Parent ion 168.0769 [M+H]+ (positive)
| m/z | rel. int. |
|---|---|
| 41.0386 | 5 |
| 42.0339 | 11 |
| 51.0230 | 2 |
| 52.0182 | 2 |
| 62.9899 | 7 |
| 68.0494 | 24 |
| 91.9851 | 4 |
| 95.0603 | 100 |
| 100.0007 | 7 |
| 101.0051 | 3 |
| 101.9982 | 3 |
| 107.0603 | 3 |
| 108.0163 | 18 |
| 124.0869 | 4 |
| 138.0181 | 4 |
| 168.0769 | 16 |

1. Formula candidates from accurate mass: C7H9N3O2 (+0.9 ppm)
2. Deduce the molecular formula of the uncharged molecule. C7H9N3O2
3. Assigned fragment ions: 124.0869 C6H10N3+, 95.0603 C5H7N2+, 68.0494 C4H6N+, 42.0339 C2H4N+, 41.0386 C3H5+
4. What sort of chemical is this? Amino acids, peptides, and analogues
5. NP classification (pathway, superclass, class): Alkaloids / Histidine alkaloids
6. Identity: Spinacine
7. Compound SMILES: C1NC(C(=O)O)Cc2nc[nH]c21
8. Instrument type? Orbitrap ID-X, MSn scans merged into one pseudo-MS2
9. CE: stepped or merged NCE 20/30/40/60
